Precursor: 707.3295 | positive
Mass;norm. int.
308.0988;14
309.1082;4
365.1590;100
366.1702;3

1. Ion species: [2M+Na]+
2. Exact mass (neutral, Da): 342.1692
3. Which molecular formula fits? C18H22N4O3
4. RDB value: 10
5. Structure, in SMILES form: COc1ccc(NC(=O)c2cc(C(C)C)[nH]n2)c(C(=O)NC2CC2)c1
6. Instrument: Bruker timsTOF Pro 2
7. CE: 60 eV
8. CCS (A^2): 273.6
